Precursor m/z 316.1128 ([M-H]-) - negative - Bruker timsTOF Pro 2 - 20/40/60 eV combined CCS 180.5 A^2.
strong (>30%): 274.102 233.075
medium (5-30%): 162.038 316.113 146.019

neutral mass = 317.1198
precursor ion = C16H18N3O2S-
fragments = 274.102 C14H16N3OS-, 233.075 C12H13N2OS-, 162.038 C9H8NS-
neutral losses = C2H2O (ketene) to 274.102
formula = C16H19N3O2S
rdbe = 9
groups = amide; benzene ring; thiazole
smiles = CC(=O)N(C)CC(=O)NCc1cccc(-c2csc(C)n2)c1
